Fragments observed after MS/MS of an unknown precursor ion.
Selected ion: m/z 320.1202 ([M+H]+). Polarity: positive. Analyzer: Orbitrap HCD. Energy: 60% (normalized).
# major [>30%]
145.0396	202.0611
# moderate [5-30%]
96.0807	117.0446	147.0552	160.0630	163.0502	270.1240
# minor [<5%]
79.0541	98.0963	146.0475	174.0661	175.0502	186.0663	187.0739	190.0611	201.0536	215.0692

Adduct [M+H]+ -> M = 320.1202 - 1.0073 = 319.1129 Da
Accurate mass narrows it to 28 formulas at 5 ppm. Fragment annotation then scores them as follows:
C16H15F2N3O2 -1.0 ppm, 100%
C7H17F3N7O2P -1.3 ppm, 89%
C11H13N9O3 -3.8 ppm, 93%
m/z 270.1240: C15H16N3O2+ (C16H15F2N3O2); unassigned (C11H13N9O3).
With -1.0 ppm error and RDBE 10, C16H15F2N3O2 fits the fragments better than the alternatives.
Taking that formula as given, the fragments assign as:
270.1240 C15H16N3O2+, loss of CF2
202.0611 C10H8N3O2+, loss of C6H8F2
190.0611 C9H8N3O2+, loss of C7H8F2
175.0502 C9H7N2O2+, loss of C7H9F2N
147.0552 C8H7N2O+, loss of C8H9F2NO
145.0396 C8H5N2O+, loss of C8H11F2NO
117.0446 C7H5N2+, loss of C9H11F2NO2
98.0963 C6H12N+, loss of C10H4F2N2O2
96.0807 C6H10N+, loss of C10H6F2N2O2
The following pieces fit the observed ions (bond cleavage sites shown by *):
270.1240 *CC1(*)CCN(C(=O)c2cc3ccncc3c(=O)[nH]2)CC1
190.0611 *N(*)C(=O)c1cc2ccncc2c(=O)[nH]1
175.0502 *C(=O)c1cc2ccncc2c(=O)[nH]1
147.0552 *c1cc2ccncc2c(=O)[nH]1
Hit: 3-{1,1-difluoro-6-azaspiro[2.5]octane-6-carbonyl}-2,7-naphthyridin-1-ol, C16H15F2N3O2, O=C(c1cc2ccncc2c(=O)[nH]1)N1CCC2(CC1)CC2(F)F
